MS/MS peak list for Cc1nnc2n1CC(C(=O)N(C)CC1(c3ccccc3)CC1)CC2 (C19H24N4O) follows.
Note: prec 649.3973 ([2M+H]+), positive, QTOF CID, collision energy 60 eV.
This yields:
strong (>30%): 325.203 [C19H25N4O+]
medium (5-30%): 131.086 [C10H11+] 195.125 [C9H15N4O+]
weak (<5%): 103.055 [C8H7+] 174.128 [C12H16N+] 162.128 [C11H16N+] 136.088 [C7H10N3+]
